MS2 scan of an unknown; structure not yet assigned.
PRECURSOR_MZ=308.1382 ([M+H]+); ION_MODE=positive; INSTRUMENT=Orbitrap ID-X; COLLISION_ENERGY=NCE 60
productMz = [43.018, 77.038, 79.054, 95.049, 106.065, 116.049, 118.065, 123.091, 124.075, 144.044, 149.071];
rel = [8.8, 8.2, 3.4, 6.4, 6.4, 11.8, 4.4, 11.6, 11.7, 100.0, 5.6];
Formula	C18H17N3O2
Groups	amide, benzene ring, pyridine
Smiles	Cc1cc(C)nc(NC(=O)c2c(-c3ccccc3)noc2C)c1
Name	N-(4,6-dimethylpyridin-2-yl)-5-methyl-3-phenyl-1,2-oxazole-4-carboxamide
